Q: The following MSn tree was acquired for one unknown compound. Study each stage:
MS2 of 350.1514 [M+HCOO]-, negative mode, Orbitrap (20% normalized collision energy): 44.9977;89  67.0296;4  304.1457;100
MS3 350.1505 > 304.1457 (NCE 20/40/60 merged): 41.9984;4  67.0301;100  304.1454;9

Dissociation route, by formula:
C20H20N3O3- -(CH2O2)-> C19H18N3O-
Elemental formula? C19H19N3O. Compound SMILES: O=C(NCCCn1ccnc1)c1ccc(-c2ccccc2)cc1.
